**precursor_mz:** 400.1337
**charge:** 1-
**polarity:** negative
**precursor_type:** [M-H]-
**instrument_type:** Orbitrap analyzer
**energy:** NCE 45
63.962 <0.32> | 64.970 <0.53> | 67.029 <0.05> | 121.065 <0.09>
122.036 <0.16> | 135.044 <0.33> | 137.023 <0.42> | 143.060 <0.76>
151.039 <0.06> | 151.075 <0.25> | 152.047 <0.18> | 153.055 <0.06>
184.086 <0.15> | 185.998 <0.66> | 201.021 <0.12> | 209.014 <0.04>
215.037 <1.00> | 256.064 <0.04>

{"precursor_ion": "C20H22N3O4S-", "formula": "C20H23N3O4S", "groups": "methoxy; sulfonamide; benzene ring; imidazole", "smiles": "c1nccn1-c1ccc(C(C)NS(=O)(=O)c2cc(OC)c(C)cc2OC)cc1"}
